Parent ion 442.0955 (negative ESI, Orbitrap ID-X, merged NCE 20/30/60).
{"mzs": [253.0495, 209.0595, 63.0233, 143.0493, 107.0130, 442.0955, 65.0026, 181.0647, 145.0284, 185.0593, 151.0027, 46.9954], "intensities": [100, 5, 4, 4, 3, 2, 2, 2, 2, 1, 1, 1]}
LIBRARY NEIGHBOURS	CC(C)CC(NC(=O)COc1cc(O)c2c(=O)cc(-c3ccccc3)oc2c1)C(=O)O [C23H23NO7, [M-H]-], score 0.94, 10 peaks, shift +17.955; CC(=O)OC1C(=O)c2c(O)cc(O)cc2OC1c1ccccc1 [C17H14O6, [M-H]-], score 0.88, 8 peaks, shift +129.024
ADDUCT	[M-H]-
NEUTRAL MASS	443.1039
FORMULA	C22H21NO7S
FRAGMENTS	253.0495 C15H9O4-; 209.0595 C14H9O2-
RDBE	13
SMILES	CSCCC(NC(=O)COc1cc(O)c2c(=O)cc(-c3ccccc3)oc2c1)C(=O)O
